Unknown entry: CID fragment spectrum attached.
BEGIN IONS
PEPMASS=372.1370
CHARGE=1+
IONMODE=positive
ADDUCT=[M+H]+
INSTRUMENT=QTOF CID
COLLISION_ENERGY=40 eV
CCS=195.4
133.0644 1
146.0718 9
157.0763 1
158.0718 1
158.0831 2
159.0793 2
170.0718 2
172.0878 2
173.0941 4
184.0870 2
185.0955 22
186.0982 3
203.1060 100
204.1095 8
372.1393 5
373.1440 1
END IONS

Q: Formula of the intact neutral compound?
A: C19H21N3O3S
Q: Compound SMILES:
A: CCc1ccccc1S(=O)(=O)Nc1ccc2[nH]c(C3CCCO3)nc2c1
